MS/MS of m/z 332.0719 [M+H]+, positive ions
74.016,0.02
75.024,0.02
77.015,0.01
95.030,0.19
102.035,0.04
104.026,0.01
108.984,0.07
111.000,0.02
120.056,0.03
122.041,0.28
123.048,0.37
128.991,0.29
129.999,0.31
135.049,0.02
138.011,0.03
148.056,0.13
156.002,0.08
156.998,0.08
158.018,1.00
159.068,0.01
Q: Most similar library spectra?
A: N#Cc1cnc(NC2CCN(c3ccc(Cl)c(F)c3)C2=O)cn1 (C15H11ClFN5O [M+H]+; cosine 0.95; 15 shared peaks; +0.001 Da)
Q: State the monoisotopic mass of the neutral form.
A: 331.0636
Q: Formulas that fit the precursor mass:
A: C17H11F2NO4 (-3.0 ppm), C15H11ClFN5O (+3.0 ppm), C20H13NO2S (-6.3 ppm), C18H10ClN5 (+6.5 ppm), C10H22NO5PS2 (-9.3 ppm); 80 CHNOPSFCl formulas within 10 ppm
Q: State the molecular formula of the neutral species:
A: C15H11ClFN5O
Q: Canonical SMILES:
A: c1nc(NC2CCN(c3ccc(F)c(Cl)c3)C2=O)cnc1C#N
Q: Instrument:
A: Bruker timsTOF Pro 2
Q: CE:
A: 60 eV
Q: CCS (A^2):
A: 181.1
